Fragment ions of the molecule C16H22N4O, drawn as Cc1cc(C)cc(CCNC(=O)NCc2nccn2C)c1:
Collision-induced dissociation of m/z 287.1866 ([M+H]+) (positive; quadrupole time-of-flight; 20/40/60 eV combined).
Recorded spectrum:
**tall (>30%)** 95.061 [C5H7N2+], 138.067 [C6H8N3O+]
**medium (5-30%)** 112.087 [C5H10N3+]
**short (<5%)** 287.187 [C16H23N4O+]
